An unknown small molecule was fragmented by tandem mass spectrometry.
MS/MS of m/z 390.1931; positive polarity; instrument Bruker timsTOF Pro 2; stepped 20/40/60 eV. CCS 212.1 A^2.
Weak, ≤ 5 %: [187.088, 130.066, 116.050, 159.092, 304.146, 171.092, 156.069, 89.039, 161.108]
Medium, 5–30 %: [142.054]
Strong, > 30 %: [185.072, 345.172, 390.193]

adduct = [M+H]+
neutral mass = 389.1852
precursor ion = C22H24N5O2+
fragments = 345.172 C21H21N4O+; 187.088 C11H11N2O+; 185.072 C11H9N2O+; 142.054 C9H6N2+
neutral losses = CH3NO (formamide (or NH3 + CO)) to 345.172
formula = C22H23N5O2
rdbe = 14
groups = amide; tertiary amine; benzene ring; pyrazole
smiles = Cc1cc(C(=O)Nc2ccc3c(c2)CN(CC(N)=O)CC3)nn1-c1ccccc1
